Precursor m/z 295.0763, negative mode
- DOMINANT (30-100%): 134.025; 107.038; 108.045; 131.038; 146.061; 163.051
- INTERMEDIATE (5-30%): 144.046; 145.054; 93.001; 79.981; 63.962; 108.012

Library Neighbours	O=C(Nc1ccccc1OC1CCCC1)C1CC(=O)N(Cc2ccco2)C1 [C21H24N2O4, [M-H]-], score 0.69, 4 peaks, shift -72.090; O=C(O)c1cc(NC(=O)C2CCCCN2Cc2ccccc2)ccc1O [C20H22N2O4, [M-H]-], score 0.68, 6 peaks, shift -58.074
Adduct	[M-H]-
Formula	C13H16N2O4S
Fragments	163.051 C8H7N2O2-; 146.061 C9H8NO-; 145.054 C9H7NO-; 144.046 C9H6NO-; 134.025 C7H4NO2-; 131.038 C8H5NO-; 108.045 C6H6NO-; 107.038 C6H5NO-
Groups	amide, sulfonamide, benzene ring, alkyne
Smiles	C#CCOc1cccc(NC(=O)CNS(=O)(=O)CC)c1
Instrument	Bruker timsTOF Pro 2
Collision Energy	40 eV
Ccs	172.2
